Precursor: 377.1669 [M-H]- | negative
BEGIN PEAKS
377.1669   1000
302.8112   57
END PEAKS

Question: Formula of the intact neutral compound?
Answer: C20H24F2N2O3
Question: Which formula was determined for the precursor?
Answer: C20H23F2N2O3-
Question: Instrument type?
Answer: Orbitrap ID-X
Question: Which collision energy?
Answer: NCE 20
